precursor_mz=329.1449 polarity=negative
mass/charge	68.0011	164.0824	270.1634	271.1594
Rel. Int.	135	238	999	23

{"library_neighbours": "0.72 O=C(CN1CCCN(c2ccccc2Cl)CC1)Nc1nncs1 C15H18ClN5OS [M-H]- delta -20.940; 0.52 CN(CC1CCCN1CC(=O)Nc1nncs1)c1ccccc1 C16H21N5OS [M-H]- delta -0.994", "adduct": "[M-H]-", "candidate_formulas": "C17H22N4OS (+2.3 ppm), C13H22N4O6 (-5.3 ppm), C18H23N2O2P (+7.5 ppm), C17H19FN4O2 (+9.0 ppm); 45 CHNOPSFCl formulas within 10 ppm", "formula": "C17H22N4OS", "rdbe": "9", "groups": "urea; benzene ring; piperidine", "smiles": "Cc1ccc(CCC2CCN(C(=O)Nc3nncs3)CC2)cc1", "name": "4-[2-(4-methylphenyl)ethyl]-N-(1,3,4-thiadiazol-2-yl)piperidine-1-carboxamide", "instrument": "Bruker timsTOF Pro 2", "collision_energy": "60 eV", "ccs": "192.6"}
